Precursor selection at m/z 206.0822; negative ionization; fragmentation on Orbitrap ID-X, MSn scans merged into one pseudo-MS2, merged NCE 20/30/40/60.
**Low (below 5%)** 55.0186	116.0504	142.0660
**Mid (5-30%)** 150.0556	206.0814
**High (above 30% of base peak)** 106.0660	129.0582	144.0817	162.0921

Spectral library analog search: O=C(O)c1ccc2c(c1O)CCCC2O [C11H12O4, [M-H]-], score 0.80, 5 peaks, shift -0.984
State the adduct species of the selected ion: [M-H]-
Neutral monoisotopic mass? 207.0895
What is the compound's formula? C11H13NO3
Determine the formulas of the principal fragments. 162.0921 C10H12NO-; 144.0817 C10H10N-; 129.0582 C9H7N-
Q: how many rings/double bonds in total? 6
Structural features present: carboxylic acid, amide, benzene ring
Annotation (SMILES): O=C(O)c1cccc(C)c1NC(=O)CC
